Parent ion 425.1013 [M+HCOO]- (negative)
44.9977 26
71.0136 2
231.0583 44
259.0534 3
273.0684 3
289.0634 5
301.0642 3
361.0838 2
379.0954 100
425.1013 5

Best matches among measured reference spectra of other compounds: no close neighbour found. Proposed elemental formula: C19H21ClO6. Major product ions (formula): 379.0954 C19H20ClO6-; 289.0634 C16H14ClO3-; 273.0684 C16H14ClO2-; 259.0534 C15H12ClO2-; 231.0583 C14H12ClO-. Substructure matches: phenol, alcohol, benzene ring, aryl chloride. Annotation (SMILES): OCC1OC(c2ccc(Cl)c(Cc3ccc(O)cc3)c2)C(O)C(O)C1O. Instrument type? Orbitrap ID-X. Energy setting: NCE 15/20/60 merged.
